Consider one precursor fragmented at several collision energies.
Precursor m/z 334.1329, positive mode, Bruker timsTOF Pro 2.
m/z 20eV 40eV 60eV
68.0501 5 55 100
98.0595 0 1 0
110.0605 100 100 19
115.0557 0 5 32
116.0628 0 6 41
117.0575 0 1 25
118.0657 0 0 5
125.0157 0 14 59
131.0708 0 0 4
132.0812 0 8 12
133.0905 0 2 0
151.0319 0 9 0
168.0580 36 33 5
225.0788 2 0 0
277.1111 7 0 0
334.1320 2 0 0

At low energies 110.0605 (C6H8NO+) dominates the spectrum; 68.0501 (C4H6N+) does so at high energies.
Which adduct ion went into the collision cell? [M+H]+
Top-ranked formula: C17H20ClN3O2
Substance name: 3-[2-(2-chlorophenyl)cyclopropyl]-1-[(3,5-dimethyl-1,2-oxazol-4-yl)methyl]-1-methylurea
Molecular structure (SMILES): C(=O)(NC1CC1c1ccccc1Cl)N(C)Cc1c(C)noc1C
